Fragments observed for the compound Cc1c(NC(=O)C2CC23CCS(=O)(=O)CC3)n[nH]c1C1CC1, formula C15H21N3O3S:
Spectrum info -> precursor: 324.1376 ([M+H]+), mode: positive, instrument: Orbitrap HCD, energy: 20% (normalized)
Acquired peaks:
"m/z","Relative"
"93.0696","2.9"
"115.0862","5.7"
"138.1022","100.0"
"224.1392","34.3"
"306.1272","4.2"
"324.1378","80.0"
